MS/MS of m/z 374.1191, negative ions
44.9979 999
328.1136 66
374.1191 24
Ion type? [M+HCOO]-
What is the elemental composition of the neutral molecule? C17H19N3O2S
Identify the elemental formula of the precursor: C18H20N3O4S-
Determine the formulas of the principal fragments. 328.1136 C17H18N3O2S-
Output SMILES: c1(C(O)CNC(=O)NCc2cccs2)cn(C)c2ccccc12
Which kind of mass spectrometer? Orbitrap ID-X
Collision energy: NCE 15
